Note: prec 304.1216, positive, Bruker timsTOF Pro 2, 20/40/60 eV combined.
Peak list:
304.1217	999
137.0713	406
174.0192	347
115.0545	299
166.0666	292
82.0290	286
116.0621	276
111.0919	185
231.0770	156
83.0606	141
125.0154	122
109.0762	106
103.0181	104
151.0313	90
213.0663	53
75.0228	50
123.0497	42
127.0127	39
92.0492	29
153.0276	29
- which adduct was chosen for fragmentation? [M+H]+
- Based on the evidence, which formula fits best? C16H18ClN3O
- Write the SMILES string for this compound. C1(c2ccc(Cl)cc2)CC1NC(=O)c1cn(C)nc1CC
